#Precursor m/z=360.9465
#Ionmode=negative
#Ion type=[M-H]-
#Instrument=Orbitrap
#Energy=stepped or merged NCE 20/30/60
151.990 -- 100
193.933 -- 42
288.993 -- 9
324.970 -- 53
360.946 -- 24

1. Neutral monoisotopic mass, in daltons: 361.9547
2. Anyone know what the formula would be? C14H10Cl4N2O
3. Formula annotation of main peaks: 324.970 C14H8Cl3N2O-, 288.993 C14H7Cl2N2O-, 193.933 C6H3Cl3N-, 151.990 C7H3ClNO-
4. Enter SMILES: CC(=NNc1c(Cl)cc(Cl)cc1Cl)c1cc(Cl)ccc1O
5. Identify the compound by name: Mitochondrial Fusion Promoter M1
